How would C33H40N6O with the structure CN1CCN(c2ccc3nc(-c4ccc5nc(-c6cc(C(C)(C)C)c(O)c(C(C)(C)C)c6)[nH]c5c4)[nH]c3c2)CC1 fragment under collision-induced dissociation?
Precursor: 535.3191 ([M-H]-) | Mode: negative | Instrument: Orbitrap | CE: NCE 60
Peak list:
dominant, 30-100%: m/z 463.2234 [C28H27N6O-] 535.3172 [C33H39N6O-] 435.1919 478.2465 [C29H30N6O-] 436.2004
intermediate, 5-30%: m/z 479.2542 [C29H31N6O-] 505.2702 [C31H33N6O-] 519.2861 [C32H35N6O-] 476.2429 [C30H30N5O-]
minor, 0-5%: m/z 422.1857 [C25H22N6O-] 477.2401 [C29H29N6O-] 421.2119 [C26H25N6-] 464.2437 [C29H30N5O-] 451.2346 [C28H29N5O-]
